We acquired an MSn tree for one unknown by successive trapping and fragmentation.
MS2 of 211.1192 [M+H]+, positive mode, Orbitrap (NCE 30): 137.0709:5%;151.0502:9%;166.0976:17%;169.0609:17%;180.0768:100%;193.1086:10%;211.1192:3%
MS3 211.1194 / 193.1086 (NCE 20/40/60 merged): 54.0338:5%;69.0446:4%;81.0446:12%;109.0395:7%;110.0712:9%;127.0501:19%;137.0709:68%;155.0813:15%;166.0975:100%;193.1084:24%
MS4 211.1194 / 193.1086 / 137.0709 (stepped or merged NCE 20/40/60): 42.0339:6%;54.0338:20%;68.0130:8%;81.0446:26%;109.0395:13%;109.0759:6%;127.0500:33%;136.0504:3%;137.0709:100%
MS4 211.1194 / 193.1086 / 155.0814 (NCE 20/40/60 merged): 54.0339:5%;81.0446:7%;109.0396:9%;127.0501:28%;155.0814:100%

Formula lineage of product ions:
C9H15N4O2+, minus H2O gives C9H13N4O+, minus C2H4N2 gives C7H9N2O+
Formula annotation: C9H14N4O2
Q: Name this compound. Etimizol
Give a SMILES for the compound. CCn1cnc(C(=O)NC)c1C(=O)NC
